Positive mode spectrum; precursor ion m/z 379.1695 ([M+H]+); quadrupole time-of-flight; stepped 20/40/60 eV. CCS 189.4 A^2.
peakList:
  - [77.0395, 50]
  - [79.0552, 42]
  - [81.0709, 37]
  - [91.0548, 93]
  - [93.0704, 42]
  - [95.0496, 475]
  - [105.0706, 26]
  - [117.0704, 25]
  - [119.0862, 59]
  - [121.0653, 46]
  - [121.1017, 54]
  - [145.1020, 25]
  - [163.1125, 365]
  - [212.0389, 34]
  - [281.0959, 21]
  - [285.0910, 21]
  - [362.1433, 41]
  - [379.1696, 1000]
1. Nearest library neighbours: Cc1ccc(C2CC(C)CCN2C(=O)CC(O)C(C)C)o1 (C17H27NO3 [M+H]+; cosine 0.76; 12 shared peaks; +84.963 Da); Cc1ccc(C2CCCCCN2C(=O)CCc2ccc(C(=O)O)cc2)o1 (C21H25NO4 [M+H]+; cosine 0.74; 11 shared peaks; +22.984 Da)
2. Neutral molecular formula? C19H26N2O4S
3. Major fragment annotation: 163.1125 C11H15O+, 121.1017 C9H13+, 119.0862 C9H11+, 95.0496 C6H7O+, 91.0548 C7H7+
4. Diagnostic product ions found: 77.0395 = phenyl
5. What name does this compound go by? 4-{2-[2-(5-methylfuran-2-yl)azepan-1-yl]ethoxy}benzene-1-sulfonamide
6. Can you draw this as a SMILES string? Cc1ccc(C2CCCCCN2CCOc2ccc(S(N)(=O)=O)cc2)o1
